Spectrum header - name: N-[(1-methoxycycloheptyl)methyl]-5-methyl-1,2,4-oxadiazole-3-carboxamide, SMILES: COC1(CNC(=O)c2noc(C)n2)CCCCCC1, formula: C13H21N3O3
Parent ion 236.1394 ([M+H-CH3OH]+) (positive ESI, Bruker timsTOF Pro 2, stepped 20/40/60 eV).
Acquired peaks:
67.055 : 38 = C5H7+; 79.055 : 21 = C6H7+; 81.070 : 19 = C6H9+; 98.036 : 14 = C3H4N3O+; 109.102 : 100 = C8H13+; 128.046 : 59 = C4H6N3O2+; 194.129 : 31 = C10H16N3O+; 236.139 : 27 = C12H18N3O2+
CCS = 151.8
